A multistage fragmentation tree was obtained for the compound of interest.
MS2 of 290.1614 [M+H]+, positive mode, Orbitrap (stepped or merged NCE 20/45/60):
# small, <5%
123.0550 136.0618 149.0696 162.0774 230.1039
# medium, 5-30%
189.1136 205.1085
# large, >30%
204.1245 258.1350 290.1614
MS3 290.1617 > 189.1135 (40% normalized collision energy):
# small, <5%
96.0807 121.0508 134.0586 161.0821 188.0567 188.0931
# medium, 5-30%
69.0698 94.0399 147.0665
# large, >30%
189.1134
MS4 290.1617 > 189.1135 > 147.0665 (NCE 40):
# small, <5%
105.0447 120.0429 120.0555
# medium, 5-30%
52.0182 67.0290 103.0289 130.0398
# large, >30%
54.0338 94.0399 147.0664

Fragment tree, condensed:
C14H20N5O2+ -(C4H7NO2)-> C10H13N4+ -(C3H6)-> C7H7N4+
Formula	C14H19N5O2
Smiles	COCCc1nc(-c2cnc(C3CCCC3)nc2N)no1
